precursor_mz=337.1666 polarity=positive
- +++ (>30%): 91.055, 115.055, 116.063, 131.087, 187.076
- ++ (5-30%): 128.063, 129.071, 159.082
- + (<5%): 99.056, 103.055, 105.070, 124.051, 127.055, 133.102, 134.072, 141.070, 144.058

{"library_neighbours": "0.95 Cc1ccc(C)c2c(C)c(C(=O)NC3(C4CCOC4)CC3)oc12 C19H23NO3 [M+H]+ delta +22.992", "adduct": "[M+H]+", "neutral_mass": "336.1586", "candidate_formulas": "C19H20N4O2 (+2.1 ppm), C8H23ClF2N8O2 (-2.2 ppm), C9H18F2N10O2 (+3.3 ppm), C16H24N4O2S (-8.0 ppm), C10H23F3N4O5 (-8.1 ppm); 44 CHNOPSFCl formulas within 10 ppm", "formula": "C19H20N4O2", "precursor_ion": "C19H21N4O2+", "rdbe": "12", "smiles": "Cc1cc(NC(=O)c2oc3c(C)ccc(C)c3c2C)n(CCC#N)n1", "instrument": "Bruker timsTOF Pro 2", "collision_energy": "60 eV", "ccs": "187.7"}
